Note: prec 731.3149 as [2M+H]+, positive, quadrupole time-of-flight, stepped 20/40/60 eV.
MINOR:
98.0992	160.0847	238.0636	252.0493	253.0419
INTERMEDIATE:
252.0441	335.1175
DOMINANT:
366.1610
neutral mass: 365.1522
formula: C16H23N5O3S
precursor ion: C32H47N10O6S2+
rdbe: 8
groups: secondary amine, sulfonamide, benzene ring, pyrrolidine
smiles: n1cnn(C)c1COc1ccc(S(=O)(=O)N2CCCC2CNC)cc1
